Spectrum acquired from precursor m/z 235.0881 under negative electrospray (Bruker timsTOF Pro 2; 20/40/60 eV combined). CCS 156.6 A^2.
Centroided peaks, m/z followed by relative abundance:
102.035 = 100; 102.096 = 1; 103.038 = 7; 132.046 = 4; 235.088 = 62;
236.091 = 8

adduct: [M-H]-
formula: C15H12N2O
smiles: c1(C#N)cccc(C(=O)Nc2ccc(C)cc2)c1
